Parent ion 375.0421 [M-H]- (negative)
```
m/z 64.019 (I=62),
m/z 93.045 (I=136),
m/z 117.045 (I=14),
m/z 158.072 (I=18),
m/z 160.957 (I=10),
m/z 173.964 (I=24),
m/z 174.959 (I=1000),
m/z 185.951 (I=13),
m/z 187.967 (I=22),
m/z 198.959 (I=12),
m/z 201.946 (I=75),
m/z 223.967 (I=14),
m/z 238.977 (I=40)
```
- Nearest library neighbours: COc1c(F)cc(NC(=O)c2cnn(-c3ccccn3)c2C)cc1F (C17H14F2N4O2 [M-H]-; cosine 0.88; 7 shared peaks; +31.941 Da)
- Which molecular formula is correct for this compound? C17H14Cl2N4O2
- Fragment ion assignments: 201.946 C7H2Cl2NO2-, 93.045 C5H5N2-, 64.019 C4H2N-
- SMILES: COc1c(Cl)cc(NC(=O)c2cnn(-c3ccccn3)c2C)cc1Cl
- MS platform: Orbitrap ID-X
- CE: NCE 60
